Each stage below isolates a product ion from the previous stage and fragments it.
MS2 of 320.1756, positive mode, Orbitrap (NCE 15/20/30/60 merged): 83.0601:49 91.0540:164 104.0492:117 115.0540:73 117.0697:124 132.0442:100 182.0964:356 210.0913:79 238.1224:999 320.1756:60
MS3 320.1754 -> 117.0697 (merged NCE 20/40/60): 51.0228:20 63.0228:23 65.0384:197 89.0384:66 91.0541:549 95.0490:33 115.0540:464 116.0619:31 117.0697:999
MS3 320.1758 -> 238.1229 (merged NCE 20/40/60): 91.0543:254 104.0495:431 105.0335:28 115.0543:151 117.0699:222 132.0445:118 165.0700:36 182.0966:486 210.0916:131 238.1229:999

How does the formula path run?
C20H22N3O+ -(C4H6N2)-> C16H16NO+
ADDUCT: [M+H]+
FORMULA: C20H21N3O
SMILES: Cc1nccn1CCC(C(N)=O)(c1ccccc1)c1ccccc1
NAME: Imidafenacin
